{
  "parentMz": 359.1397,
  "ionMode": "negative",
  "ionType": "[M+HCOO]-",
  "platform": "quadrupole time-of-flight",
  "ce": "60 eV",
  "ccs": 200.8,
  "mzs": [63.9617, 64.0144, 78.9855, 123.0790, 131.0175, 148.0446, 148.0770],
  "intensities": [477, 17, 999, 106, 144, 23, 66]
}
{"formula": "C13H22N4O3S", "rdbe": "5", "smiles": "CC(C)c1nn(C)cc1NC(=O)NC1(C)CCS(=O)(=O)C1"}
